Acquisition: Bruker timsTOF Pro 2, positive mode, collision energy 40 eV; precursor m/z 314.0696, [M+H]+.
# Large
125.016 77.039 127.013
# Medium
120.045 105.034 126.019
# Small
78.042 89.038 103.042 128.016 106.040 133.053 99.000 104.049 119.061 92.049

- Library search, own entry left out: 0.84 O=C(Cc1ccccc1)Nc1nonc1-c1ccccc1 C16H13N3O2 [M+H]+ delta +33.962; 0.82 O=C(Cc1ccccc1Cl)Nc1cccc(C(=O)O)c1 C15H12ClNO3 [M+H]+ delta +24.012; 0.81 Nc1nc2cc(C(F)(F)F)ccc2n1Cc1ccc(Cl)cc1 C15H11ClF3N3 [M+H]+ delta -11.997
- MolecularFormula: C16H12ClN3O2
- Major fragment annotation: 125.016 C7H6Cl+; 89.038 C7H5+; 77.039 C6H5+
- Identify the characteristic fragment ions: 125.016 = chlorobenzyl; 77.039 = phenyl
- Which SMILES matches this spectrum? O=C(Cc1ccc(Cl)cc1)Nc1nonc1-c1ccccc1
